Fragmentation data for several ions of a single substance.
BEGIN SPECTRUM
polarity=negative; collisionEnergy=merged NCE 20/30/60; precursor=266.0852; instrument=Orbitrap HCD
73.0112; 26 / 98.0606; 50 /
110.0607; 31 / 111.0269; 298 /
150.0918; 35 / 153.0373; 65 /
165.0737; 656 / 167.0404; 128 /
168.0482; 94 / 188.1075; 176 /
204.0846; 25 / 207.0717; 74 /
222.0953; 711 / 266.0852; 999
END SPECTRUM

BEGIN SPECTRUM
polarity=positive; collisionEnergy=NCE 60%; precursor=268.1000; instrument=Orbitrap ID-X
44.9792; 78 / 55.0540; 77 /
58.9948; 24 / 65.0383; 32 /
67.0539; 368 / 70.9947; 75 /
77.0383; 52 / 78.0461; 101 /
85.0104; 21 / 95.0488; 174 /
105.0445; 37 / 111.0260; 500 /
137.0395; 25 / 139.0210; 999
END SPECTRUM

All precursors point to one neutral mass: 267.0925 from 266.0852 as [M-H]-; 267.0927 from 268.1000 as [M+H]+.
- Neutral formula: C13H17NO3S
- Note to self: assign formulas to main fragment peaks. from the [M-H]- precursor, 222.0953 C12H16NOS-; 207.0717 C11H13NOS-; 168.0482 C8H10NOS-; 167.0404 C8H9NOS-; 111.0269 C6H7S-
- Candidate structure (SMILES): Cc1cc(C(=O)N(CC(=O)O)CC2CC2)c(C)s1
- Molecule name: 2-[N-(cyclopropylmethyl)-1-(2,5-dimethylthiophen-3-yl)formamido]acetic acid
